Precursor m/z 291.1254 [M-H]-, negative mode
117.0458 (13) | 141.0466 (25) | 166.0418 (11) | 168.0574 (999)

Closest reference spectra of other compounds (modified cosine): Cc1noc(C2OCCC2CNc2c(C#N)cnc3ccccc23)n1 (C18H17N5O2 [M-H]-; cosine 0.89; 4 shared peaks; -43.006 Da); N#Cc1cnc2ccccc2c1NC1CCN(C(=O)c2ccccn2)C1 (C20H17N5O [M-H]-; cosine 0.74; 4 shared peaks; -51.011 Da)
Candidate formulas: C17H16N4O (+0.9 ppm), C17H24S2 (+2.5 ppm), C10H21N4O4P (+9.0 ppm); 24 CHNOPSFCl formulas within 10 ppm
Identify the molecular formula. C17H16N4O
Propose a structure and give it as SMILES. N#Cc1cnc2ccccc2c1NC1CC(=O)N(C2CC2)C1
Compound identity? 4-[(1-cyclopropyl-5-oxopyrrolidin-3-yl)amino]quinoline-3-carbonitrile
MS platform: Bruker timsTOF Pro 2
Collision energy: 40 eV
CCS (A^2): 170.7
